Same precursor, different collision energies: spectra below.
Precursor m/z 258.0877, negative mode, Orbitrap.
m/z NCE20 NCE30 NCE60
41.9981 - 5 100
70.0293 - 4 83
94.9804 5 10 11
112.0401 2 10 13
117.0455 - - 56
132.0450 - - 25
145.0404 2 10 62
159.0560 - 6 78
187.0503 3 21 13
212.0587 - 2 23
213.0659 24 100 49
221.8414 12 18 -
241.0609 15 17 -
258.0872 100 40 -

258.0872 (C13H12N3O3-) is most intense at low collision energy but is overtaken by 41.9981 (CNO-) at high collision energy.
Selected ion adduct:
[M-H]-
Formula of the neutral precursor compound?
C13H13N3O3
Top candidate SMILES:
Nc1cccc2c1CN(C1CCC(=O)NC1=O)C2=O
Substance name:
Lenalidomide
